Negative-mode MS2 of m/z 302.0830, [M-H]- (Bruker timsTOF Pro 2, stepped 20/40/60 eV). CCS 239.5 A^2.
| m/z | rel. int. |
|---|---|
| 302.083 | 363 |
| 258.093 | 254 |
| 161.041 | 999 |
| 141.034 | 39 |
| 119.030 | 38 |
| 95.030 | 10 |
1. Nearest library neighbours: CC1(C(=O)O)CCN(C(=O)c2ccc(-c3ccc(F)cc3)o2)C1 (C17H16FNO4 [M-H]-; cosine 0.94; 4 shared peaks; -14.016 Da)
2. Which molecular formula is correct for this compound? C16H14FNO4
3. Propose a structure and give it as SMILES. O=C(NC(C(=O)O)C1CC1)c1ccc(-c2ccc(F)cc2)o1
